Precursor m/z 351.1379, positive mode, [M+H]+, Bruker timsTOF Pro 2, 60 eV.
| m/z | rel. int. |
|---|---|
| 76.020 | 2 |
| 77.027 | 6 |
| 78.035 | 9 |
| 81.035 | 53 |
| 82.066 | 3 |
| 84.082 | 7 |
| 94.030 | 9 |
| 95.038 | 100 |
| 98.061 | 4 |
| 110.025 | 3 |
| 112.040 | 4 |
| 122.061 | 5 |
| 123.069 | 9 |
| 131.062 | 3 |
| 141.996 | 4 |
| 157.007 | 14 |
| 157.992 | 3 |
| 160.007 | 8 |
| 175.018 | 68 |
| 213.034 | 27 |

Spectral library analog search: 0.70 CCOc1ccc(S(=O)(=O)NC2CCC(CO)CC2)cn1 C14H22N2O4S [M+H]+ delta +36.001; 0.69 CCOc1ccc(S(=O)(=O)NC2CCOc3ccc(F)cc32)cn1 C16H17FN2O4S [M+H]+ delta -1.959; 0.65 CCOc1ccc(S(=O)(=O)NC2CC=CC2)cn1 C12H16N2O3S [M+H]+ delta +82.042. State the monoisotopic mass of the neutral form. 350.1300. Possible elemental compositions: C17H22N2O4S (+1.7 ppm), C19H23ClO4 (+6.1 ppm), C13H26Cl2F2N2O2 (-9.5 ppm); 83 CHNOPSFCl formulas within 10 ppm. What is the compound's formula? C17H22N2O4S. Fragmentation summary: 123.069 C7H9NO+, 95.038 C5H5NO+, 81.035 C5H5O+. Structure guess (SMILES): CCOc1ccc(S(=O)(=O)N(Cc2ccco2)C2CCCC2)cn1. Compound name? N-cyclopentyl-6-ethoxy-N-[(furan-2-yl)methyl]pyridine-3-sulfonamide.
